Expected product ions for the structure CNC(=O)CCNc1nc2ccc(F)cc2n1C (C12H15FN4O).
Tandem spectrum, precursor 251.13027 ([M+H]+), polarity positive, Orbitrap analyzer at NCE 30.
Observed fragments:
55.01784|2%
86.05997|38%
166.07752|100%
178.07767|17%
220.08827|26%
251.13023|3%
